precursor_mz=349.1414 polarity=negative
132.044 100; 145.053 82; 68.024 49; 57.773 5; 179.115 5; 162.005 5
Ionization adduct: [M-H]-. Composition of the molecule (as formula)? C18H18N6O2. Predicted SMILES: n1cncn1-c1ccc(C(=O)Nc2cc(C(=O)NCC)ccc2C)cn1. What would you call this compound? N-[5-(ethylcarbamoyl)-2-methylphenyl]-6-(1H-1,2,4-triazol-1-yl)pyridine-3-carboxamide. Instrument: Bruker timsTOF Pro 2. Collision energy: 60 eV. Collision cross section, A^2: 212.8.
